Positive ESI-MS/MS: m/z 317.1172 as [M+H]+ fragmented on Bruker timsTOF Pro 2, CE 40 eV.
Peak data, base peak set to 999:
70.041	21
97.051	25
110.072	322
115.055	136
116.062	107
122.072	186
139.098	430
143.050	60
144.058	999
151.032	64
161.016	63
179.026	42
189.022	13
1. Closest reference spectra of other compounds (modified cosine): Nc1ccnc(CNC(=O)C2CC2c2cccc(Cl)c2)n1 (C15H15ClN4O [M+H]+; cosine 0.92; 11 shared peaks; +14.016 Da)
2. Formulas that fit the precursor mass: C14H22ClN2O2P (-2.6 ppm), C16H17ClN4O (+2.6 ppm), C17H12N6O (+8.4 ppm); 60 CHNOPSFCl formulas within 10 ppm
3. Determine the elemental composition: C16H17ClN4O
4. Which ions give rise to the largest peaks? 139.098 C6H11N4+; 122.072 C6H8N3+; 110.072 C5H8N3+
5. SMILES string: O=C(NCc1nncn1C1CC1)C1CC1c1cccc(Cl)c1
